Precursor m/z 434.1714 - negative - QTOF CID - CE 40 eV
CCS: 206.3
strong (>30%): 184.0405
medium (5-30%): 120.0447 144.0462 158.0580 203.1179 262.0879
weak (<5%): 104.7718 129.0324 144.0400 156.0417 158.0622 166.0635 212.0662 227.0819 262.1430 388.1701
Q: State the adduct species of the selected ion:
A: [M+HCOO]-
Q: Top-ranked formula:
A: C23H23N3O3
Q: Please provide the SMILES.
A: O=C(Cn1ccc(=O)c2ccccc21)N1CCCN(C(=O)c2ccccc2)CC1
